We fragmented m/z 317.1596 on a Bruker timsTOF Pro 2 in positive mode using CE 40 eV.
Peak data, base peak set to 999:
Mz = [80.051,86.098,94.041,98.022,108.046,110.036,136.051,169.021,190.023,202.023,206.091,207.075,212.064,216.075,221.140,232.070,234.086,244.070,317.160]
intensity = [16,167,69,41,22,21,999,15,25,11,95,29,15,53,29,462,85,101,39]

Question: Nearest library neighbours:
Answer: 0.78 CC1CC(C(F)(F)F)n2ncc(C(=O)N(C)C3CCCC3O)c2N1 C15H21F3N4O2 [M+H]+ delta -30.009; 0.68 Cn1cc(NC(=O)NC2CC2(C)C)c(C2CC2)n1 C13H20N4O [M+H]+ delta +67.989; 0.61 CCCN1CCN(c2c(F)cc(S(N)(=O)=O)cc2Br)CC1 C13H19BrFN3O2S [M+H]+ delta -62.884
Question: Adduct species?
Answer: [M+H]+
Question: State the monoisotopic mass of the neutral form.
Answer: 316.1511
Question: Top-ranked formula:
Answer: C14H19F3N4O
Question: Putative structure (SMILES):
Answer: C1CC1N(CC)C(=O)c1cnn2c1NC(C)CC2C(F)(F)F
